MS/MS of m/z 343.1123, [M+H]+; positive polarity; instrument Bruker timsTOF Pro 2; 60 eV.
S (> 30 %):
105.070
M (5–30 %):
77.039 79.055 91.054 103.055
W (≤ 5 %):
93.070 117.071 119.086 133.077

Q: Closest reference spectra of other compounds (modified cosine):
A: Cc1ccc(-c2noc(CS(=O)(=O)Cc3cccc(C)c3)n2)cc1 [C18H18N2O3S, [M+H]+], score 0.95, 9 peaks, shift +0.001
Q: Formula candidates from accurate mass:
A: C11H18N8OS2 (+1.5 ppm), C18H18N2O3S (+3.5 ppm), C12H20ClF5O3 (+8.5 ppm), C9H17F2N6O4P (+9.7 ppm); 87 CHNOPSFCl formulas within 10 ppm
Q: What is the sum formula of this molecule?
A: C18H18N2O3S
Q: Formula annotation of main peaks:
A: 133.077 C8H9N2+, 105.070 C8H9+, 103.055 C8H7+, 91.054 C7H7+, 79.055 C6H7+, 77.039 C6H5+
Q: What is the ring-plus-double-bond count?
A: 11
Q: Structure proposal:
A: Cc1cccc(CS(=O)(=O)Cc2nc(-c3cccc(C)c3)no2)c1
Q: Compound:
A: 3-(3-methylphenyl)-5-{[(3-methylphenyl)methanesulfonyl]methyl}-1,2,4-oxadiazole
